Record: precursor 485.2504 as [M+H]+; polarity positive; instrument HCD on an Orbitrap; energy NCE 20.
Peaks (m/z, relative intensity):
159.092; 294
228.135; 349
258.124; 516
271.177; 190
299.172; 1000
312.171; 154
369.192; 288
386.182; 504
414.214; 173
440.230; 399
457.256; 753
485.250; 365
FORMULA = C24H32N6O5
SMILES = CC1NC(=O)CNC(=O)C(C(C)C)NC(=O)C(C)NC(=O)C(Cc2c[nH]c3ccccc23)NC1=O
